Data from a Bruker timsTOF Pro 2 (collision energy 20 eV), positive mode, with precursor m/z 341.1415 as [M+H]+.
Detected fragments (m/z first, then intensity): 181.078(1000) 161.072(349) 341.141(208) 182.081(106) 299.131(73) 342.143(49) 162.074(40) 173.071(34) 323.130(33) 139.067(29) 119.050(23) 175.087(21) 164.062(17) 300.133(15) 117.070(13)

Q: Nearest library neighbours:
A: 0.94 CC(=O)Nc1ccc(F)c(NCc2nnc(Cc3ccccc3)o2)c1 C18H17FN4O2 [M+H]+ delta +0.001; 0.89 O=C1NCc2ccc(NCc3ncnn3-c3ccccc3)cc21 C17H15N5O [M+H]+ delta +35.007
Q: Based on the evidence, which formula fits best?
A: C18H17FN4O2
Q: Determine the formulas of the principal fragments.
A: 299.131 C16H16FN4O+; 181.078 C9H10FN2O+; 173.071 C10H9N2O+
Q: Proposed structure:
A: CC(=O)Nc1ccc(F)c(NCc2nnc(-c3ccccc3C)o2)c1
